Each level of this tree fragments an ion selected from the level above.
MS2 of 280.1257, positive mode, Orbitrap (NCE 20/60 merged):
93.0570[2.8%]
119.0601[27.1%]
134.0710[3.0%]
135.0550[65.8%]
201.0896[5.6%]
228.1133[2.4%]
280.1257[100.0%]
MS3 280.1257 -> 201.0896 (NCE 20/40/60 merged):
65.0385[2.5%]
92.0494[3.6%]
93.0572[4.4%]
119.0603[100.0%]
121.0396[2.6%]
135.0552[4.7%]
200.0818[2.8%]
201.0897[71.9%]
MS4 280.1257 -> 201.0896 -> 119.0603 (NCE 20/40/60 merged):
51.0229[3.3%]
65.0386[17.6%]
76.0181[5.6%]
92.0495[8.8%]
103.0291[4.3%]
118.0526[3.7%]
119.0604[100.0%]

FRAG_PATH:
C14H16F2N3O+ -(C3H5F2)-> C11H11N3O+ -(C4H4NO)-> C7H7N2+
{"adduct": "[M+H]+", "formula": "C14H15F2N3O", "smiles": "Cc1cncc(-c2noc(C3(C(F)F)CCCC3)n2)c1"}
